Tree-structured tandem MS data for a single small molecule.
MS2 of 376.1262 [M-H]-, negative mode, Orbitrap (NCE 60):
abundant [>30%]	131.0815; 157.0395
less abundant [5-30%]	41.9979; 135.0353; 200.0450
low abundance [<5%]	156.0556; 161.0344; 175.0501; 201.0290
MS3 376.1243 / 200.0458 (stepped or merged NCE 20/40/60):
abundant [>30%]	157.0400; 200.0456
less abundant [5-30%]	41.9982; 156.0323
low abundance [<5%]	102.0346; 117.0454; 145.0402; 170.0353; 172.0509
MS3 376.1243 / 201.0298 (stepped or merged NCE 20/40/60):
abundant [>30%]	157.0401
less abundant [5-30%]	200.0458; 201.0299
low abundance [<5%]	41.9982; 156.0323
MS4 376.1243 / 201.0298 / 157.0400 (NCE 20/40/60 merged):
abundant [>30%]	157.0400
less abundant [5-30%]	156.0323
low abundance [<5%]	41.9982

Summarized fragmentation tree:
C16H18N5O6-, minus C6H12N2O4 gives C10H6N3O2-
C16H18N5O6-, minus C6H13N3O3 gives C10H5N2O3-, minus CO2 gives C9H5N2O-
Q: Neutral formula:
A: C16H19N5O6
Q: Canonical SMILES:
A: NC(=O)NCCCC(NC(=O)Cn1c(=O)[nH]c2ccccc2c1=O)C(=O)O
